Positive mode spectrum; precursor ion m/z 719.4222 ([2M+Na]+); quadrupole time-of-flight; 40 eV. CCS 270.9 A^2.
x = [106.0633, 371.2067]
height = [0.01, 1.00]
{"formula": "C18H28N4O3", "smiles": "CC(C)(C)c1cn(C2CC(C(=O)O)CC2NC(=O)C2CCCC2)nn1", "name": "(3S,4R)-3-(4-tert-butyl-1H-1,2,3-triazol-1-yl)-4-cyclopentaneamidocyclopentane-1-carboxylic acid"}
